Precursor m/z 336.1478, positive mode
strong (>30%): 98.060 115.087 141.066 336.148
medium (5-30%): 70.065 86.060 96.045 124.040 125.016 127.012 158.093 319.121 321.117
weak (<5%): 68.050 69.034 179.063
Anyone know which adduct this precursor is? [M+H]+
Monoisotopic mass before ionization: 335.1401
Formulas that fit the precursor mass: C17H22ClN3O2 (+1.4 ppm), C13H23FN3O4P (-1.5 ppm), C15H21N5O2S (-3.2 ppm), C14H26Cl2F3N (+3.2 ppm), C12H20ClF2N7 (-9.4 ppm); 48 CHNOPSFCl formulas within 10 ppm
Elemental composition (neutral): C17H22ClN3O2
Mass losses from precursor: H3N (ammonia) to 319.121
Unsaturation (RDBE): 8
Write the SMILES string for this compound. N(CC1(c2ccc(Cl)cc2)CCC1)C(=O)N1CCC(C(N)=O)C1
Instrument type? Bruker timsTOF Pro 2
CE: stepped 20/40/60 eV
CCS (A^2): 171.8
